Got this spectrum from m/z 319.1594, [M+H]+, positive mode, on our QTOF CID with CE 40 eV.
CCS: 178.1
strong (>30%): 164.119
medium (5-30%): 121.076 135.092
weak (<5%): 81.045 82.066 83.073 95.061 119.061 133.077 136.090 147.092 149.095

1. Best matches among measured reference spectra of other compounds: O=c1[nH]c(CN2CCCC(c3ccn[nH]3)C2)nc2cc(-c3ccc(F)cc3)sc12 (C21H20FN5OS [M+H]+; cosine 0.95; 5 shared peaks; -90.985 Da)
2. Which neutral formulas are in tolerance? C16H22N4OS (+2.2 ppm), C21H19FN2 (-3.5 ppm), C18H23ClN2O (+7.0 ppm); 34 CHNOPSFCl formulas within 10 ppm
3. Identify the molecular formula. C16H22N4OS
4. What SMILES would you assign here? O=C(CN1CCCC(c2ccn[nH]2)C1)NCCc1cccs1
